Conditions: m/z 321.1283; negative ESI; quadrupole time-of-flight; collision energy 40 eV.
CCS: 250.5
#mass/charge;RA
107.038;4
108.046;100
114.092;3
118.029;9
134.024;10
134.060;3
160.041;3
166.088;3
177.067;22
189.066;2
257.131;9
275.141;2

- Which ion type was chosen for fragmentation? [M-H]-
- Which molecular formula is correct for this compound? C16H22N2O3S
- Which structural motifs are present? amide, phenol, thioether, benzene ring
- Structure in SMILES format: C(=O)(Nc1ccccc1O)C1CSCN1C(=O)CC(C)(C)C
